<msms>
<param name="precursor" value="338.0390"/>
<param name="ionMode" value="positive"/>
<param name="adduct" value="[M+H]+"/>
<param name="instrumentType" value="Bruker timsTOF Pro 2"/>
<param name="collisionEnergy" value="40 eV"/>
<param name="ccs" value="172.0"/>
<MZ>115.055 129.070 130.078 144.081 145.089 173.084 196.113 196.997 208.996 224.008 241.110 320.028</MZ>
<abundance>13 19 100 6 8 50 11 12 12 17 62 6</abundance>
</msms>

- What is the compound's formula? C15H16BrNO3
- Identity: rac-(1R,2R)-2-(5-bromo-7-methyl-1,2,3,4-tetrahydroisoquinoline-2-carbonyl)cyclopropane-1-carboxylic acid
- Structure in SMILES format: Cc1cc(Br)c2c(c1)CN(C(=O)C1CC1C(=O)O)CC2
